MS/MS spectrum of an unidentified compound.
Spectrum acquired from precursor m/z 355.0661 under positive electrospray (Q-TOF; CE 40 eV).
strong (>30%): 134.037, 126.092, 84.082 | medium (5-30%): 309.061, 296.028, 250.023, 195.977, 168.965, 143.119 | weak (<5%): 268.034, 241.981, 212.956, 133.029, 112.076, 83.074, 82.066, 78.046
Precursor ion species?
[M+H]+
What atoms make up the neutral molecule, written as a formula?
C15H19BrN2O3
Give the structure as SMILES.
CC(=O)NC1CCCN(C(C(=O)O)c2ccccc2Br)C1
